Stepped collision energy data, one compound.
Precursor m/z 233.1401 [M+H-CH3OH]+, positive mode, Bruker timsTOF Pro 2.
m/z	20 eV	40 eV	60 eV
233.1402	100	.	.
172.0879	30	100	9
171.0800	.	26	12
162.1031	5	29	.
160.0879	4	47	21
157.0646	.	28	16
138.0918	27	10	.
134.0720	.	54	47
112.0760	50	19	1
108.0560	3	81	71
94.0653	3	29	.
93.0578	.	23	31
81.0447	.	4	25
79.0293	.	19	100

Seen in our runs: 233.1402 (C12H17N4O+) tops the low-energy scan, 79.0293 (C4H3N2+) tops the high-energy scan.
1. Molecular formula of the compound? C13H20N4O2
2. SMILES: CC(=O)N1CCCC1C(=O)NC(C)Cn1cccn1
3. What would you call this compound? (2S)-1-acetyl-N-[1-(1H-pyrazol-1-yl)propan-2-yl]pyrrolidine-2-carboxamide
